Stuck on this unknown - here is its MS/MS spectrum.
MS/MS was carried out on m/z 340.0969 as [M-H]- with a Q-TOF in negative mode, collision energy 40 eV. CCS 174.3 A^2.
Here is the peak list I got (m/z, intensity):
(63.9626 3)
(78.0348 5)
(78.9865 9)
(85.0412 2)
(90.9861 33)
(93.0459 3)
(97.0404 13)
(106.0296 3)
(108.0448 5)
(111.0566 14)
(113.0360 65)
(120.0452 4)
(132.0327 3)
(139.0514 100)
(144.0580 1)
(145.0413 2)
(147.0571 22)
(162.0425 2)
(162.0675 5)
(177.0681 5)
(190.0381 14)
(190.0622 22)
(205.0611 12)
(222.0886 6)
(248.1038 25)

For [M-H]- the neutral molecule weighs 340.0969 + 1.0073 = 341.1042.
76 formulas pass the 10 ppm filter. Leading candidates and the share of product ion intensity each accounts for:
C14H19N3O5S -1.1 ppm, 100%
C13H17FN5O3P -3.3 ppm, 99%
C13H22F2NO3PS +4.6 ppm, 99%
The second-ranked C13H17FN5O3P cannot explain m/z 63.9626, whereas C14H19N3O5S assigns it as O2S-.
Result: C14H19N3O5S explains the most MS/MS signal at -1.1 ppm, RDBE 7.
Main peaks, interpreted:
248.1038 C12H14N3O3-, loss of C2H4O2S
190.0622 C9H8N3O2-, loss of C5H10O3S
190.0381 C9H6N2O3-, loss of C5H12NO2S
147.0571 C8H7N2O-, loss of C6H11NO4S
139.0514 C6H7N2O2-, loss of C8H11NO3S
113.0360 C4H5N2O2-, loss of C10H13NO3S
111.0566 C5H7N2O-, loss of C9H11NO4S
97.0404 C4H5N2O-, loss of C10H13NO4S
90.9861 C2H3O2S-, loss of C12H15N3O3
Annotated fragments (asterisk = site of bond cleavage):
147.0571 *c1ncccc1C(=O)NC(*)C
139.0514 *NC(=O)c1cccnc1O*
The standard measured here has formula C14H19N3O5S and structure O=S1(=O)CCN(C(=O)C(C)NC(=O)c2cccnc2OC)CC1.
